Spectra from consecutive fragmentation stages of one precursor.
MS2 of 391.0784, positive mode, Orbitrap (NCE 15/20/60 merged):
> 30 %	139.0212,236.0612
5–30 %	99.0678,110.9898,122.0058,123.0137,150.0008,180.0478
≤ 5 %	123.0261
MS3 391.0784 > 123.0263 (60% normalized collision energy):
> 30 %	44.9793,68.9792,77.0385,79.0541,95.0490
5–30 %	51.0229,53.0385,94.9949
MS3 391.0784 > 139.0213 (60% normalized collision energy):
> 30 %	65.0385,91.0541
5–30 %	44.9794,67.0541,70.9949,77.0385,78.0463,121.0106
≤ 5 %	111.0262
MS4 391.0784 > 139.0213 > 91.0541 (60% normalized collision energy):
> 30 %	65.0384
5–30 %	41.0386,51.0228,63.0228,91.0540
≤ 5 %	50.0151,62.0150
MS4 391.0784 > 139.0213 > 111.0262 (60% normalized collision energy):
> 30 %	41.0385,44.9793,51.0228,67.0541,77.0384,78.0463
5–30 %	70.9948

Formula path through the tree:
C18H19N2O4S2+ -(C11H12N2O3S)-> C7H7OS+ -(OS)-> C7H7+
C18H19N2O4S2+ -(C11H12N2O3S)-> C7H7OS+ -(CO)-> C6H7S+
Which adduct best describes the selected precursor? [M+H]+. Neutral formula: C18H18N2O4S2. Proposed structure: Cc1ccc(S(=O)(=O)c2nc(-c3cccs3)oc2N2CCOCC2)cc1.
